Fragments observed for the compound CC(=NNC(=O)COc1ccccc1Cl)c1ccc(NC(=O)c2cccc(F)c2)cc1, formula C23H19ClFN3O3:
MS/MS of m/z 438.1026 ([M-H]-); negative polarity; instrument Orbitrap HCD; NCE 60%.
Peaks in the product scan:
95.0296; 1000 [C6H4F-] | 126.0108; 848 | 126.9949; 988 | 159.0557; 575 [C9H7N2O-] | 199.0426; 483 | 239.0619; 358 | 268.0884; 456
